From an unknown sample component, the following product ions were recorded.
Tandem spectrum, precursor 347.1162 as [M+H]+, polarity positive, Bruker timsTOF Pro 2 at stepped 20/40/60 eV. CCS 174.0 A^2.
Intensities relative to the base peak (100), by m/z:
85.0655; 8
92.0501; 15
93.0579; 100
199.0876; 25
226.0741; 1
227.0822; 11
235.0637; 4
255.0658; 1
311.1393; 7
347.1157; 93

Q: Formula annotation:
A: C18H19ClN2O3
Q: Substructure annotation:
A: amide; benzene ring; pyridine; aryl chloride
Q: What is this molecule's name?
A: N-{3-chloro-4-[(pyridin-3-yl)methoxy]phenyl}-3-methyloxolane-2-carboxamide
Q: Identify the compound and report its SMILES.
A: CC1CCOC1C(=O)Nc1ccc(OCc2cccnc2)c(Cl)c1
